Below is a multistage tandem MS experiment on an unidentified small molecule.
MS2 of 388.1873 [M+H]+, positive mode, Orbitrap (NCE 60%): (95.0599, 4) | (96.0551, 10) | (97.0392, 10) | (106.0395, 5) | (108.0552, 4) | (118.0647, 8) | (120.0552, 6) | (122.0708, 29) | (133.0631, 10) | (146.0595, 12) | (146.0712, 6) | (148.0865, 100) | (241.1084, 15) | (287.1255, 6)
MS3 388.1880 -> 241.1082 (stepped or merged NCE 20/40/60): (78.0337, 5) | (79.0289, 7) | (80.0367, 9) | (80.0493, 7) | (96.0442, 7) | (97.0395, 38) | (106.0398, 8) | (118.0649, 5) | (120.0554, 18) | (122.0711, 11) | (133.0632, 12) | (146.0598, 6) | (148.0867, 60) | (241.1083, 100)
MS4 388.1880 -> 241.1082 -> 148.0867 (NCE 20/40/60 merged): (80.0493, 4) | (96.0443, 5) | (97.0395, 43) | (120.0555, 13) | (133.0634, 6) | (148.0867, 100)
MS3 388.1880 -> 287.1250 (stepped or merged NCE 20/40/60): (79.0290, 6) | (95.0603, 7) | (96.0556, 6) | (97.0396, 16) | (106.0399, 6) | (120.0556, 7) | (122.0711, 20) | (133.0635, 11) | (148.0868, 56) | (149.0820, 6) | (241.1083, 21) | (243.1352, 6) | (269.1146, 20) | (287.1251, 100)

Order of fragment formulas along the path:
C21H22N7O+ -(C8H9N3)-> C13H13N4O+ -(C5H3NO)-> C8H10N3+
1. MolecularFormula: C21H21N7O
2. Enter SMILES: O=C(c1ccc(N2CCN(c3ncccn3)CC2)nn1)N1CCc2ccccc21
3. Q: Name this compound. 1-{6-[4-(PYRIMIDIN-2-YL)PIPERAZIN-1-YL]PYRIDAZINE-3-CARBONYL}-2,3-DIHYDRO-1H-INDOLE
